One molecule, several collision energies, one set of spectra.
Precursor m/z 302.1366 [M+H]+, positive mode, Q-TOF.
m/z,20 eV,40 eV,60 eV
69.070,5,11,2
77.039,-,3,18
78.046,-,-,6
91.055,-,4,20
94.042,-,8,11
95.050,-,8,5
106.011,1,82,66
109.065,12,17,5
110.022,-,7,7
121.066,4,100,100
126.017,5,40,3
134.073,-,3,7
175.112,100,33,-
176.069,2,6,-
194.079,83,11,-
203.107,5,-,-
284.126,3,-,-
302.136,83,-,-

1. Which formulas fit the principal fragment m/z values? 194.079 C8H11F3NO+; 126.017 C3H3F3NO+; 106.011 C3H2F2NO+; 94.042 C6H6O+; 77.039 C6H5+; 69.070 C5H9+
2. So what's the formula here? C15H18F3NO2
3. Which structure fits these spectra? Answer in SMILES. COc1ccc(C2(C(=O)NCC(F)(F)F)CCCC2)cc1
4. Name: 1-(4-methoxyphenyl)-N-(2,2,2-trifluoroethyl)cyclopentane-1-carboxamide
